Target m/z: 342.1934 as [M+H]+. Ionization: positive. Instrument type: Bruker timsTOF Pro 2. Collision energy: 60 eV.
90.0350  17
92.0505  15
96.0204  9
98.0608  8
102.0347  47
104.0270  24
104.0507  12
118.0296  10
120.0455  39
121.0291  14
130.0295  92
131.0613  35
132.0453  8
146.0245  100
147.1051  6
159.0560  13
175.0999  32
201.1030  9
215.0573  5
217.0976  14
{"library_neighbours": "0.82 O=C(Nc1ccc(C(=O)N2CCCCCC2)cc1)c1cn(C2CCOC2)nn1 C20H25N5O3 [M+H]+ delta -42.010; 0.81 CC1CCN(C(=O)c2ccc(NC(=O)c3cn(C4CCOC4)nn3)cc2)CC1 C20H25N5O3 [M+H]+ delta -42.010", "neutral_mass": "341.1852", "formula": "C18H23N5O2", "groups": "amide, benzene ring, pyrrolidine", "smiles": "CC(C)(C)n1cc(C(=O)Nc2ccc(C(=O)N3CCCC3)cc2)nn1", "name": "1-tert-butyl-N-[4-(pyrrolidine-1-carbonyl)phenyl]-1H-1,2,3-triazole-4-carboxamide"}
